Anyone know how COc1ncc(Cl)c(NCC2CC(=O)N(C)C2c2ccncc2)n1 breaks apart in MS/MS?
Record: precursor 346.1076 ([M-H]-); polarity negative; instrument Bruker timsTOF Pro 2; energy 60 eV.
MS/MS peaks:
107.013:100 116.050:3[C8H6N-] 118.066:4[C8H8N-] 122.035:10[C5H4N3O-] 142.989:10 158.012:51[C5H5ClN3O-] 158.048:5
